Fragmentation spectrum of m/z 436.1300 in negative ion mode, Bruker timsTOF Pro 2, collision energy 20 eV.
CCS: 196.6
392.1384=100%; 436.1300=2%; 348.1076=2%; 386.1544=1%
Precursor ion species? [M+HCOO]-. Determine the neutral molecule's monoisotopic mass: 391.1314. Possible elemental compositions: C17H21N5O4S (+1.0 ppm), C12H16F3N9O3 (-2.6 ppm), C16H23ClF5NO2 (-5.0 ppm), C24H22ClNO2 (-5.4 ppm); 123 CHNOPSFCl formulas within 10 ppm. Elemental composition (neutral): C17H21N5O4S. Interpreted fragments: 392.1384 C17H22N5O4S-. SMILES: CCc1noc2ncc(S(=O)(=O)N3CCOC(c4cnn(CC)c4)C3)cc12.
